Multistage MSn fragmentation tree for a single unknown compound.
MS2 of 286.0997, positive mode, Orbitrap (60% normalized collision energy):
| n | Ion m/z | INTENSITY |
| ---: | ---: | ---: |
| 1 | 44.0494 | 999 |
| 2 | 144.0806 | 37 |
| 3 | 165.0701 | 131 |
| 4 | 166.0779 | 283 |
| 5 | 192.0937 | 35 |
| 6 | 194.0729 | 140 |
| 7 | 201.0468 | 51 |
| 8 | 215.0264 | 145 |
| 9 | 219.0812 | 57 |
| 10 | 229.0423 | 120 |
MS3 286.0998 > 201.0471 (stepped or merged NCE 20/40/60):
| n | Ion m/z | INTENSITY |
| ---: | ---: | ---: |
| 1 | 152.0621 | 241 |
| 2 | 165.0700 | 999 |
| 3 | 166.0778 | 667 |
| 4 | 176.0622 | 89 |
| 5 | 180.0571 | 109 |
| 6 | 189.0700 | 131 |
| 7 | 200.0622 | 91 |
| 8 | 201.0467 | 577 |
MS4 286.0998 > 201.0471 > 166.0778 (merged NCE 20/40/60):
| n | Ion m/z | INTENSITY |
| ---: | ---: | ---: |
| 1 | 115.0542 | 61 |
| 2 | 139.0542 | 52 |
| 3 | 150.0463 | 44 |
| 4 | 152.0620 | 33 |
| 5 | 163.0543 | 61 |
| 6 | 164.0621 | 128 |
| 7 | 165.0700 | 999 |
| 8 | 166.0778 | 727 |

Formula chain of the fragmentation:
C17H17ClNO+ -(C4H7NO)-> C13H10Cl+ -(Cl)-> C13H10+
ADDUCT	[M+H]+
FORMULA	C17H16ClNO
CLASS	Dibenzoxepines
SMILES	CN1CC2c3ccccc3Oc3ccc(Cl)cc3C2C1
NAME	Asenapine
